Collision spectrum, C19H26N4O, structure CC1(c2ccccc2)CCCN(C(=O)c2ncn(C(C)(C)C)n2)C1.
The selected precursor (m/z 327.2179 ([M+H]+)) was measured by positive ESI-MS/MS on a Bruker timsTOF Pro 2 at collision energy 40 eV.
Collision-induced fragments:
Big peaks	271.157 [C15H19N4O+] / 125.047 [C4H5N4O+] / 117.071 [C9H9+] / 113.046 / 96.020 [C3H2N3O+] / 91.055 [C7H7+]
Mid-size peaks	159.118 [C12H15+] / 105.070 [C8H9+]
